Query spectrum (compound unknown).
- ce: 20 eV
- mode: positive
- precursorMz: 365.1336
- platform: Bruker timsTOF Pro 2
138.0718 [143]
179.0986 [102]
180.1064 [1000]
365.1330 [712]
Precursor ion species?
[M+H]+
Which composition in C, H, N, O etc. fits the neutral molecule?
C18H21FN2O3S
Which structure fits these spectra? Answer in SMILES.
N1(S(=O)(=O)c2cc(C)ccc2OC)CCN(c2ccc(F)cc2)CC1
